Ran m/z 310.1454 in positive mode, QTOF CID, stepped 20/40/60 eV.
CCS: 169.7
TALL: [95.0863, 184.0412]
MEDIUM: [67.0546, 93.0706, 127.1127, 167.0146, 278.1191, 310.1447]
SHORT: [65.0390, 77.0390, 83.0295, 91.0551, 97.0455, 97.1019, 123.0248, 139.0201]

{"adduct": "[M+H]+", "formula": "C16H20FNO4", "name": "3-fluoro-4-{[1-(methoxymethyl)cyclohexyl]carbamoyl}benzoic acid", "smiles": "C(=O)(O)c1ccc(C(=O)NC2(COC)CCCCC2)c(F)c1"}
